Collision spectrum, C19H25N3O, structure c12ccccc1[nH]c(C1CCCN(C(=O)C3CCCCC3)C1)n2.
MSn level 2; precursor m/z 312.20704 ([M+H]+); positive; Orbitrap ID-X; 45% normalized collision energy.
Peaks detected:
202.13386   100 (C12H16N3+)
83.08536   60 (C6H11+)
185.10739   29 (C12H13N2+)
312.20731   18 (C19H26N3O+)
145.07593   16 (C9H9N2+)
55.05413   15 (C4H7+)
173.10744   11 (C11H13N2+)
294.19690   9 (C19H24N3+)
133.07585   7 (C8H9N2+)
84.08062   3 (C5H10N+)
171.09175   2 (C11H11N2+)
